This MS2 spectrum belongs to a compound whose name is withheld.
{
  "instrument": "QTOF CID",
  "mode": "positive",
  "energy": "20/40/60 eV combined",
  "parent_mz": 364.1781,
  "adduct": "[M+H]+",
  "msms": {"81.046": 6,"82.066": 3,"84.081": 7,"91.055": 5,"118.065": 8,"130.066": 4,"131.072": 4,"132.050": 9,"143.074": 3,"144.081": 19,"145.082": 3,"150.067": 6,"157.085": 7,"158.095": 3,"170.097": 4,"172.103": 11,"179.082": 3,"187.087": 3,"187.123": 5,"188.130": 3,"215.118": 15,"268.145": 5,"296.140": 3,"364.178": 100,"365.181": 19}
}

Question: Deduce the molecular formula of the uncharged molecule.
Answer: C20H21N5O2
Question: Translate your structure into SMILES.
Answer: O=C(c1cc(Cn2cccn2)on1)N1CC2CCCN2Cc2ccccc21
